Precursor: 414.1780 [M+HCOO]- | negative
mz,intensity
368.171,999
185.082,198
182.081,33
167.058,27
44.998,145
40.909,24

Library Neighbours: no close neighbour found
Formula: C19H23N5O3
Neutral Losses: CH2O2 (formic acid from the adduct) to 368.171
Rdbe: 11
Name: trimetrexate
Smiles: Cc1c(CNc2cc(OC)c(OC)c(OC)c2)ccc2nc(N)nc(N)c12
Instrument: Orbitrap ID-X
Collision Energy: NCE 20%
